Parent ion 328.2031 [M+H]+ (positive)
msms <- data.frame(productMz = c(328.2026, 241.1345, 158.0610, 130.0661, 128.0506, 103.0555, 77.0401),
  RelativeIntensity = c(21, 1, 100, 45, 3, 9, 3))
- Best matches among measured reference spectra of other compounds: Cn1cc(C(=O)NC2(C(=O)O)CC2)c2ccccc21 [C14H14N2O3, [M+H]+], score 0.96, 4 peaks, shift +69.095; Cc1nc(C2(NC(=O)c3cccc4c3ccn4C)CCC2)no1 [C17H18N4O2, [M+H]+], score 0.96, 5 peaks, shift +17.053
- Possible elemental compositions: C16H26FN3O3 (0.0 ppm), C14H28F3N3S (+0.7 ppm), C10H27FN7O2P (+3.2 ppm), C19H25N3O2 (+3.5 ppm), C24H25N (-8.8 ppm); 26 CHNOPSFCl formulas within 10 ppm
- Determine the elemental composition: C19H25N3O2
- Fragment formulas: 158.0610 C10H8NO+; 130.0661 C9H8N+; 77.0401 C6H5+
- Identify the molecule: 1-methyl-4-[(2R,3R)-2-methyl-3-(morpholin-4-yl)pyrrolidine-1-carbonyl]-1H-indole
- Structure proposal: CC1C(N2CCOCC2)CCN1C(=O)c1cccc2c1ccn2C
- Which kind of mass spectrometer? Bruker timsTOF Pro 2
- Energy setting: stepped 20/40/60 eV
- CCS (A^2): 178.6
